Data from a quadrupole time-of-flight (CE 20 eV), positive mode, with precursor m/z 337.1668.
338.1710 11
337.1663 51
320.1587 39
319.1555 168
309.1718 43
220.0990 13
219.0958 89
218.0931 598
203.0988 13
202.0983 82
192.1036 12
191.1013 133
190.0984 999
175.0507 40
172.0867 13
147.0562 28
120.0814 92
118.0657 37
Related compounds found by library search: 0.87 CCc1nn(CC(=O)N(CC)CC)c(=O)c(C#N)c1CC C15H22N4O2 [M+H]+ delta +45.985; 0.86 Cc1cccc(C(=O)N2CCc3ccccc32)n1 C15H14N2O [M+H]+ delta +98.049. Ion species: [M+H]+. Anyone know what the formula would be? C19H20N4O2. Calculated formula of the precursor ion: C19H21N4O2+. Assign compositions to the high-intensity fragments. 319.1555 C19H19N4O+, 218.0931 C11H12N3O2+, 202.0983 C11H12N3O+, 190.0984 C10H12N3O+, 120.0814 C8H10N+. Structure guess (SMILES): CC1CN(c2ncccc2C(=O)N2CCc3ccccc32)CC(=O)N1.
